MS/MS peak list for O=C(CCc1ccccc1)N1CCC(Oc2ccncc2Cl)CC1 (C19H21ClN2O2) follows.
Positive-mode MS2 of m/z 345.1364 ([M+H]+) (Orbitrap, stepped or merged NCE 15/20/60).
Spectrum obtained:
over 30% | 84.0805 [C5H10N+]	130.0051 [C5H5ClNO+]	216.1385 [C14H18NO+]
5 to 30% | 55.0540 [C4H7+]	56.0492 [C3H6N+]	105.0695 [C8H9+]
up to 5% | 67.0539 [C5H7+]	91.0541 [C7H7+]	126.0910 [C7H12NO+]	262.0632	345.1371 [C19H22ClN2O2+]
